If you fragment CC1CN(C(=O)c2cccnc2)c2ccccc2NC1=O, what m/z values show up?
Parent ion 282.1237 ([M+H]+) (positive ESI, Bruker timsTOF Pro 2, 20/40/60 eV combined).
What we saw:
(78.035; 58) <C5H4N+>,(80.050; 4) <C5H6N+>,(92.050; 3) <C6H6N+>,(106.029; 95) <C6H4NO+>,
(108.045; 6) <C6H6NO+>,(119.061; 9) <C7H7N2+>,(159.092; 70) <C10H11N2+>,(196.087; 35) <C12H10N3+>,
(208.088; 11) <C13H10N3+>,(226.098; 12) <C13H12N3O+>,(264.115; 7) <C16H14N3O+>,(282.124; 100) <C16H16N3O2+>
Ion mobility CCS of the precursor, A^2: 168.5
